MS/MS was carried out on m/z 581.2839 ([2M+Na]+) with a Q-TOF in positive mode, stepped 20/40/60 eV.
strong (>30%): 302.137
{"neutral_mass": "279.1471", "formula": "C15H21NO4"}
